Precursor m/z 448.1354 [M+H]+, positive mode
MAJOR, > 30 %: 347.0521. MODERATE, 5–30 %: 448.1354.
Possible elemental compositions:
C21H25N3O4S2 (-1.2 ppm), C14H19F6N7OS (+1.2 ppm), C29H21NO2S (-2.6 ppm), C15H30ClN3O6S2 (+3.7 ppm), C15H23Cl2N9O3 (-4.4 ppm); 129 CHNOPSFCl formulas within 5 ppm
Anyone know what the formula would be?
C21H25N3O4S2
Peak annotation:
347.0521 C16H15N2O3S2+
Top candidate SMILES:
C(Sc1nc2c(c(=O)n1-c1ccc(OCC)cc1)SCC2)C(=O)NCC1CCCO1
Instrument:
Orbitrap ID-X
Energy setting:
NCE 15
